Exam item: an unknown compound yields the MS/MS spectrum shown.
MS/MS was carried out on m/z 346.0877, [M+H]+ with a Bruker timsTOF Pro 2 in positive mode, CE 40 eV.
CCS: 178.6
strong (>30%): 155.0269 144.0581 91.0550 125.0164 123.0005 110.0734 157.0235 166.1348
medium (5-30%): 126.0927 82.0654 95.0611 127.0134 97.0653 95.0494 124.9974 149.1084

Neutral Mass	345.0802
Formula	C15H20ClNO4S
Rdbe	6
Smiles	COCc1cc(Cl)cc(S(=O)(=O)N2CCC3(CCOC3)C2)c1
